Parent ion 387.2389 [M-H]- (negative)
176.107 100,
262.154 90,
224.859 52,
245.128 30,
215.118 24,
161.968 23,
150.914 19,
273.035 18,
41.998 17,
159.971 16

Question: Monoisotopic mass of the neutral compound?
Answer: 388.2474
Question: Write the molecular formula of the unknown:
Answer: C21H32N4O3
Question: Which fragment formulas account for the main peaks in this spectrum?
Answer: 262.154 C14H20N3O2-; 245.128 C14H17N2O2-; 215.118 C13H15N2O-
Question: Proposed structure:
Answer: C(C)(C)(C)C(=O)Nc1ccc(C(=O)NCCNC(=O)NC2CCCCC2)cc1
Question: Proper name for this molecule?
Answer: N-(2-(3-cyclohexylureido)ethyl)-4-pivalamidobenzamide
Question: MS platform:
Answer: Orbitrap ID-X
Question: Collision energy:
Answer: NCE 60%
